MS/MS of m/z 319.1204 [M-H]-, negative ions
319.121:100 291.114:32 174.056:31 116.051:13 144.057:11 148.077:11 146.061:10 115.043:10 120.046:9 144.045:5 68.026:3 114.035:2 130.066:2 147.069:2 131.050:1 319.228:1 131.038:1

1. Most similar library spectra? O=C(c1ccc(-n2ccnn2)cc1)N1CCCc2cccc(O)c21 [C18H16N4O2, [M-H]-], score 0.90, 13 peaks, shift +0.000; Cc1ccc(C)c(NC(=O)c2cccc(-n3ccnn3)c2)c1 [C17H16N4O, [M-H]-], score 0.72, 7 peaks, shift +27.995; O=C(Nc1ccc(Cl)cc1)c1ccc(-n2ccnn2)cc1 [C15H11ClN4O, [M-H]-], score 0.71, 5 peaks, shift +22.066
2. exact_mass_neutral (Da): 320.1273
3. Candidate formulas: C18H16N4O2 (+1.1 ppm), C14H24O6S (-5.3 ppm), C14H12N10 (+9.5 ppm); 51 CHNOPSFCl formulas within 10 ppm
4. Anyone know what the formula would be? C18H16N4O2
5. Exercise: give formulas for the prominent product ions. 174.056 C10H8NO2-; 148.077 C9H10NO-; 146.061 C9H8NO-; 144.057 C8H6N3-; 116.051 C8H6N-
6. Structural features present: amide, phenol, benzene ring
7. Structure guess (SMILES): O=C(c1cccc(-n2ccnn2)c1)N1CCCc2cccc(O)c21
8. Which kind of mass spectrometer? Bruker timsTOF Pro 2
9. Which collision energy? 20/40/60 eV combined
10. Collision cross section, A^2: 171.2
